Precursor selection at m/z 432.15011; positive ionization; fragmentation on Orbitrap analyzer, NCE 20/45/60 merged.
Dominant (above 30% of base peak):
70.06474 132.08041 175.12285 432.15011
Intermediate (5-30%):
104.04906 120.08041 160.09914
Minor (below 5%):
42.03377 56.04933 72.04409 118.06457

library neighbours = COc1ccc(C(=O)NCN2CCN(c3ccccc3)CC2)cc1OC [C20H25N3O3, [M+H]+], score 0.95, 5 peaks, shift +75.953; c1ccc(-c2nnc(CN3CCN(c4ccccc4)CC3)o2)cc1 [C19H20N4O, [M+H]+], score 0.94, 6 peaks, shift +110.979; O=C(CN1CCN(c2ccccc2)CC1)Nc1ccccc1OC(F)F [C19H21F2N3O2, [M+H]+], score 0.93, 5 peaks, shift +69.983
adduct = [M+H]+
candidate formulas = C16H27F2NO8S (+0.7 ppm), C20H19F6N3O (-0.9 ppm), C16H28Cl2F5NO2 (+2.6 ppm), C13H25F4NO10 (+3.2 ppm); 91 CHNOPSFCl formulas within 5 ppm
formula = C20H19F6N3O
fragments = 175.12285 C11H15N2+, 132.08041 C9H10N+, 70.06474 C4H8N+
smiles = FC(F)(F)c1cc(NC(=O)CN2CCN(c3ccccc3)CC2)cc(C(F)(F)F)c1
